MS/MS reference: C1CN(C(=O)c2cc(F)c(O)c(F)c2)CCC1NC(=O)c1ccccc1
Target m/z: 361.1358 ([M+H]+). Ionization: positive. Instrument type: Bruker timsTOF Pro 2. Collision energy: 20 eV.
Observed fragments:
- pic 77.040 / 0.051
- pic 84.082 / 0.047 <C5H10N+>
- pic 105.034 / 1.000
- pic 157.010 / 0.121 <C7H3F2O2+>
- pic 205.134 / 0.127 <C12H17N2O+>
- pic 239.100 / 0.074 <C12H13F2N2O+>
- pic 240.084 / 0.167 <C12H12F2NO2+>
- pic 361.137 / 0.460 <C19H19F2N2O3+>
Collision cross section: 185.0
